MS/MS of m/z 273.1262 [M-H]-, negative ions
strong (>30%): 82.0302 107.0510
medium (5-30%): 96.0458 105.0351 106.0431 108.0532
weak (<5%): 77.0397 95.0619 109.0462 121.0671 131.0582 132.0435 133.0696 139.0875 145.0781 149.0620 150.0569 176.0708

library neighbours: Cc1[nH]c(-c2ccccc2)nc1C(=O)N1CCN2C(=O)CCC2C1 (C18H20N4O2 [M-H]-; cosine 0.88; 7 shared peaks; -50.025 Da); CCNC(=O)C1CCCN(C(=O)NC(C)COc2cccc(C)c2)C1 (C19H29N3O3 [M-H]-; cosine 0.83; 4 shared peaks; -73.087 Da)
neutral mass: 274.1317
candidate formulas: C15H18F4 (-3.6 ppm), C8H18N8OS (+3.8 ppm), C15H18N2O3 (+6.3 ppm); 19 CHNOPSFCl formulas within 10 ppm
formula: C15H18N2O3
smiles: Cc1ccc(O)c(C(=O)N2CCN3C(=O)CCC3C2)c1
name: 2-(2-hydroxy-5-methylbenzoyl)-octahydropyrrolo[1,2-a]pyrazin-6-one
instrument: Bruker timsTOF Pro 2
collision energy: 60 eV
ccs: 167.0
